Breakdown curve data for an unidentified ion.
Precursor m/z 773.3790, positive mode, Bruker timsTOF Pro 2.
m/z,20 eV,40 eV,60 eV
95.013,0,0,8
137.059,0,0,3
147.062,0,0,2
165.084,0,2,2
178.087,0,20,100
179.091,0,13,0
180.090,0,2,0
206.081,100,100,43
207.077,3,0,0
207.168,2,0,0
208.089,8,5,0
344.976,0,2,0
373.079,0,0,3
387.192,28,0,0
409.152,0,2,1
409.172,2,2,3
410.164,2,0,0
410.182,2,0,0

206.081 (C11H12NO3+) is most intense at low collision energy but is overtaken by 178.087 (C10H12NO2+) at high collision energy.
1. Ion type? [2M+H]+
2. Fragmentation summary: 387.192 C21H27N2O5+; 206.081 C11H12NO3+; 178.087 C10H12NO2+
3. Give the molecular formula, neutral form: C21H26N2O5
4. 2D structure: CCOc1ccc(CNC(=O)C2CCCCN2C(=O)c2ccco2)cc1OC
